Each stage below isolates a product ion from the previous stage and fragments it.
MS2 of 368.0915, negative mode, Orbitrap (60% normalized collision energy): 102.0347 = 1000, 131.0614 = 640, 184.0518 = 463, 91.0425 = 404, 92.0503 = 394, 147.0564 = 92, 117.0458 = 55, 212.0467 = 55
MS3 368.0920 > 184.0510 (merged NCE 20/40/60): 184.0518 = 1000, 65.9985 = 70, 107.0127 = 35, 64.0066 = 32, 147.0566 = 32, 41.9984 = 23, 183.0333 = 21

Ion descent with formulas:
C18H15ClN5O2- -(C8H9ClN2O)-> C10H6N3O-
Adduct: [M-H]-
Formula: C18H16ClN5O2
Smiles: c1ccccc1-n1ncc(CC(=O)Nc2ccc(Cl)c(NC(C)=O)c2)n1
